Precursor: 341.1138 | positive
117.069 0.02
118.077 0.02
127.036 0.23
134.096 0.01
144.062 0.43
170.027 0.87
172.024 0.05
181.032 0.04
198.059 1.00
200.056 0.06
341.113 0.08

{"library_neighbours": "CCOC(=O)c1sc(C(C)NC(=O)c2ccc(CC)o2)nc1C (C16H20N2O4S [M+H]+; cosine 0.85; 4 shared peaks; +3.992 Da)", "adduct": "[M+H]+", "candidate_formulas": "C16H18F2N2O2S (+2.4 ppm), C10H20F4N2O4S (-4.3 ppm), C13H25ClN2O2S2 (+5.7 ppm); 86 CHNOPSFCl formulas within 10 ppm", "formula": "C16H18F2N2O2S", "smiles": "CCC(NCc1cc(F)ccc1F)c1cccc(S(N)(=O)=O)c1", "instrument": "Bruker timsTOF Pro 2", "collision_energy": "20 eV", "ccs": "178.7"}
